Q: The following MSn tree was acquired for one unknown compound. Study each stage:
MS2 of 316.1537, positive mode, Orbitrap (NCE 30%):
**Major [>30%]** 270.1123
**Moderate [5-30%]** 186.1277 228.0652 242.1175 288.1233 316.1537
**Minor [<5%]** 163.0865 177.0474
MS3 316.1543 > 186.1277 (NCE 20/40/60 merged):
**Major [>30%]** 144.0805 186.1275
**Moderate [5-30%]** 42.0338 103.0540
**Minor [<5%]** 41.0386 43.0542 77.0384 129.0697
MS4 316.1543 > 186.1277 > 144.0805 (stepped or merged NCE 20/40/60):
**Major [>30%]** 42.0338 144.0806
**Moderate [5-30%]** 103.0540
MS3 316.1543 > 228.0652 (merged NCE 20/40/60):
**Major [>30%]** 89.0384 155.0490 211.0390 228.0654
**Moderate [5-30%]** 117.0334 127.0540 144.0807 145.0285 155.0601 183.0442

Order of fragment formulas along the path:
C18H22NO4+ -(C5H6O4)-> C13H16N+ -(C3H6)-> C10H10N+
C18H22NO4+ -(C5H12O)-> C13H10NO3+
What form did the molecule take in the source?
[M+H]+
Empirical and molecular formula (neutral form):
C18H21NO4
Propose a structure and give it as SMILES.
CCCn1c(C)c(C(=O)OCC)c(O)c(-c2ccccc2)c1=O
Identify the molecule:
ethyl 4-hydroxy-2-methyl-6-oxo-5-phenyl-1-propyl-1,6-dihydro-3-pyridinecarboxylate
